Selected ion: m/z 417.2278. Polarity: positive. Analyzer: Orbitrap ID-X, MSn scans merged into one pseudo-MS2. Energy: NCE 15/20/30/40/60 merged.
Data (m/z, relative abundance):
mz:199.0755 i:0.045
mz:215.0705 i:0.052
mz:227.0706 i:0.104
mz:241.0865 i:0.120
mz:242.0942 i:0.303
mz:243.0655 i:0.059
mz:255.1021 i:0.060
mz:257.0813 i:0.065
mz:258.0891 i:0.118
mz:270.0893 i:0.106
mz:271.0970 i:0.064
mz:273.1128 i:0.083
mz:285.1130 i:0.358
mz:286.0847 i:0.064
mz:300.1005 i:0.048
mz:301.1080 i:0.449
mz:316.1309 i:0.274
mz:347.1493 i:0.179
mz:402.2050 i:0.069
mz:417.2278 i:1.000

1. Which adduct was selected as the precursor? [M+H]+
2. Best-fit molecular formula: C24H32O6
3. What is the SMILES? COc1cc2c(c(OC)c1OC)-c1c(cc(OC)c(OC)c1OC)CC(C)C(C)C2
4. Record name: schisandrin A
5. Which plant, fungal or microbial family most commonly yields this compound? Schisandraceae
